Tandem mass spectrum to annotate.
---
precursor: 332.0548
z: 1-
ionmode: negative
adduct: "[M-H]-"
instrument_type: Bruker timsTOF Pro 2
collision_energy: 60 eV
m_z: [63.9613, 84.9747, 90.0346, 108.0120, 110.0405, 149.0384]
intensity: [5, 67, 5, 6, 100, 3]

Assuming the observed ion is [M-H]-, M is 332.0548 + 1.0073 = 333.0621 Da.
Accurate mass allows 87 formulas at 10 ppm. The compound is C12H16FN3O3S2 (+1.1 ppm, 6 rings plus double bonds).
Proposed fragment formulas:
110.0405 C6H5FN-, loss of C6H10N2O3S2
108.0120 C2H6NO2S-, loss of C10H9FN2OS
90.0346 C6H4N-, loss of C6H11FN2O3S2
84.9747 C3HOS-, loss of C9H14FN3O2S
63.9613 O2S-, loss of C12H15FN3OS
Rough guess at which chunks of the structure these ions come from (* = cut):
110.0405 *Nc1ccc(F)cc1
108.0120 *S(=O)(=O)N(C)C
90.0346 *Nc1ccc(*)cc1
The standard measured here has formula C12H16FN3O3S2 and structure CN(C)S(=O)(=O)N1CSCC1C(=O)Nc1ccc(F)cc1.
